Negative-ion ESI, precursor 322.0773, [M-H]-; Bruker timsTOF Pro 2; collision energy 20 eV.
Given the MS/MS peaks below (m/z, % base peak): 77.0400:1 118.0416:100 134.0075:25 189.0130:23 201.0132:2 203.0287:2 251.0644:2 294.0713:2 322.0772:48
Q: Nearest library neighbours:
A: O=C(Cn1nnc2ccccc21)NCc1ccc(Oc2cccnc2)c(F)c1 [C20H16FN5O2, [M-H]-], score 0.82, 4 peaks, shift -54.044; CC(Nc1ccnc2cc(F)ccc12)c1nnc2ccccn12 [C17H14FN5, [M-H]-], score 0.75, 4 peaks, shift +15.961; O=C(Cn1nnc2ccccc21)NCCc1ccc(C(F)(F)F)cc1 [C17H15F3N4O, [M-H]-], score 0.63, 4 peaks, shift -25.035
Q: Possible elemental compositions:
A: C16H13N5OS (+1.5 ppm), C7H17Cl2F2N7O (+1.9 ppm), C10H21ClF2NO4P (-5.9 ppm), C10H18ClN5O3S (+8.3 ppm), C12H15F2NO7 (+9.0 ppm); 67 CHNOPSFCl formulas within 10 ppm
Q: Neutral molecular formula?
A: C16H13N5OS
Q: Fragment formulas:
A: 189.0130 C9H5N2OS-, 134.0075 C7H4NS-, 118.0416 C6H4N3-
Q: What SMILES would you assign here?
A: O=C(Cn1nnc2ccccc21)NCc1nc2ccccc2s1
Q: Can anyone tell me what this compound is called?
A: N-[(1,3-benzothiazol-2-yl)methyl]-2-(1H-1,2,3-benzotriazol-1-yl)acetamide
